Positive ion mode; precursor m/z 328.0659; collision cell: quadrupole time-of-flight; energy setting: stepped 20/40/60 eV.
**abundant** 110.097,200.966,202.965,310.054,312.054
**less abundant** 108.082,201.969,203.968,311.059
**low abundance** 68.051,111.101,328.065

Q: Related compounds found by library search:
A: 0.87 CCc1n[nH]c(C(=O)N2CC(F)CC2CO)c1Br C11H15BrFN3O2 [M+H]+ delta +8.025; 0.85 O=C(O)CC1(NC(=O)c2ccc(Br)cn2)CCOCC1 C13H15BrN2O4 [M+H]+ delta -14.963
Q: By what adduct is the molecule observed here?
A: [M+H]+
Q: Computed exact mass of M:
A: 327.0582
Q: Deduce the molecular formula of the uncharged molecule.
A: C13H18BrN3O2
Q: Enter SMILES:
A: C1CC(O)(C2CC2)CN1C(=O)c1[nH]nc(CC)c1Br
